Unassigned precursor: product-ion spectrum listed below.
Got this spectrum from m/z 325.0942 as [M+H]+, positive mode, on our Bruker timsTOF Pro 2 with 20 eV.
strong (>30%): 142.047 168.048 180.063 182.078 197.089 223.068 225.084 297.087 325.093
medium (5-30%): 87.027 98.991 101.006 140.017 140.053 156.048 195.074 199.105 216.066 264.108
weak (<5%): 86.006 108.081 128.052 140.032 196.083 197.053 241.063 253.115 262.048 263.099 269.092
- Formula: C14H14F2N4OS
- Compound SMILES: Cc1nnsc1C(=O)NC1CCN(c2ccc(F)cc2F)C1
